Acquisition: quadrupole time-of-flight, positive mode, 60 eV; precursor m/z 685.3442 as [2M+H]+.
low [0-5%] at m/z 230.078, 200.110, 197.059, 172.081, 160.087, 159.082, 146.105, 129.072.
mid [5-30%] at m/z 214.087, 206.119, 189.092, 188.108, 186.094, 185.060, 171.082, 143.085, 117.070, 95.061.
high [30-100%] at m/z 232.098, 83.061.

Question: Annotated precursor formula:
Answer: C36H45N8O6+
Question: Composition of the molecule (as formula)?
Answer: C18H22N4O3
Question: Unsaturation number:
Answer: 10
Question: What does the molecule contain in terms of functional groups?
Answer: carboxylic acid; urea; benzene ring; piperidine; pyrazole
Question: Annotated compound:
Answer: 2-(1-{[(1-methyl-1H-pyrazol-4-yl)methyl]carbamoyl}piperidin-4-yl)benzoic acid
Question: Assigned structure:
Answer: c1cccc(C2CCN(C(=O)NCc3cnn(C)c3)CC2)c1C(=O)O
